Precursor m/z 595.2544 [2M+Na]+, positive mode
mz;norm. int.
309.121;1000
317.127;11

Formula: C16H18N2O3
Fragments: 309.121 C16H18N2NaO3+
Instrument: Bruker timsTOF Pro 2
Collision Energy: 20/40/60 eV combined
Ccs: 238.6
